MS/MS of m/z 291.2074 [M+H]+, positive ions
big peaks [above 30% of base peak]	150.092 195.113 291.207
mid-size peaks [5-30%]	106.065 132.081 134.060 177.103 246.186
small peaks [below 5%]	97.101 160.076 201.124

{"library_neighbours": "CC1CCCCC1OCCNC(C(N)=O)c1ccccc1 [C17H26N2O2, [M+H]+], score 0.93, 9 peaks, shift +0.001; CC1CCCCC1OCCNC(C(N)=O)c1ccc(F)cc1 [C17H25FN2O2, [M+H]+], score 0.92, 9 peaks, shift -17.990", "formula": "C17H26N2O2", "fragments": "246.186 C16H24NO+; 195.113 C10H15N2O2+; 177.103 C10H13N2O+; 150.092 C9H12NO+; 134.060 C8H8NO+; 132.081 C9H10N+; 106.065 C7H8N+; 97.101 C7H13+", "rdbe": "6", "smiles": "NC(=O)C(NCCOC1CCCCCC1)c1ccccc1", "instrument": "Bruker timsTOF Pro 2", "collision_energy": "20 eV", "ccs": "174.1"}
